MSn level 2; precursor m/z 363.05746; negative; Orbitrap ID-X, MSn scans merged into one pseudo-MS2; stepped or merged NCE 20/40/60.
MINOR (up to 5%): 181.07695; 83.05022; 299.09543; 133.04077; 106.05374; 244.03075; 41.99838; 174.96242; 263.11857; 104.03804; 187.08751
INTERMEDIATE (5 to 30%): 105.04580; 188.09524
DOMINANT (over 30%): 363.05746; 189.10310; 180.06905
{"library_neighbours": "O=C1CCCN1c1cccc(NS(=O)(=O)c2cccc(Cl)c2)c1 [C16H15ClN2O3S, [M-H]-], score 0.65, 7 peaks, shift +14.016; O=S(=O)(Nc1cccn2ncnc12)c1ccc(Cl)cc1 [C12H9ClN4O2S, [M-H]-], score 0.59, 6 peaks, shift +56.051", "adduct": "[M-H]-", "neutral_mass": "364.0648", "formula": "C17H17ClN2O3S", "fragments": "189.10310 C11H13N2O-, 188.09524 C11H12N2O-, 133.04077 C7H5N2O-, 105.04580 C6H5N2-, 83.05022 C5H7O-", "rdbe": "10", "smiles": "O=C1CCCCN1c1ccc(NS(=O)(=O)c2ccccc2Cl)cc1"}
